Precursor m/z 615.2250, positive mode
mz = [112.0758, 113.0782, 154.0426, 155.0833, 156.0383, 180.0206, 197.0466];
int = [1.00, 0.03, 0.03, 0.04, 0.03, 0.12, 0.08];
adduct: [2M+H]+
formula: C15H18ClN3O2
fragments: 180.0206 C9H7ClNO+, 155.0833 C7H11N2O2+, 112.0758 C6H10NO+
smiles: CCN1CC(NC(=O)N2Cc3ccc(Cl)cc3C2)CC1=O
instrument: Bruker timsTOF Pro 2
collision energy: 60 eV
ccs: 235.6
